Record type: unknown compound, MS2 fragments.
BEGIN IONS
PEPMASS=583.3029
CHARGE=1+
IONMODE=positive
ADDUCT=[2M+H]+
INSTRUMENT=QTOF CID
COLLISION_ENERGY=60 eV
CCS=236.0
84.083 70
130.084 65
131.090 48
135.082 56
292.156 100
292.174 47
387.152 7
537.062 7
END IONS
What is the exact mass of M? 291.1471
Report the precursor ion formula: C32H43N2O8+
What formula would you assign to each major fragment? 292.156 C16H22NO4+, 135.082 C9H11O+
Fragment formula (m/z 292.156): C16H22NO4+
Which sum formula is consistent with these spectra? C16H21NO4
Rings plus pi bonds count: 7
Substructures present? carboxylic acid; amide; benzene ring; pyrrolidine
Annotation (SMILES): CCOc1ccc(CC(=O)N2CCC(C)(C(=O)O)C2)cc1
Compound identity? 1-[2-(4-ethoxyphenyl)acetyl]-3-methylpyrrolidine-3-carboxylic acid
